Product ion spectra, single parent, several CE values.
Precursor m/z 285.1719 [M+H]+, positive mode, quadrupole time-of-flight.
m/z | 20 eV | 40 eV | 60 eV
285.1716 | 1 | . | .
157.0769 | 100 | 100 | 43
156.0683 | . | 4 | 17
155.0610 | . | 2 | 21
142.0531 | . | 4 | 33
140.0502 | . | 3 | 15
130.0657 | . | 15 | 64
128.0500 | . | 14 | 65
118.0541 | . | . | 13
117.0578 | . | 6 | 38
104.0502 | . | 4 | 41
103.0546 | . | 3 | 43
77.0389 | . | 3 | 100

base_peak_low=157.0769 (C10H9N2+); base_peak_high=77.0389 (C6H5+)
formula	C16H20N4O
smiles	NC(=O)C1CCCCN1Cc1cnn(-c2ccccc2)c1
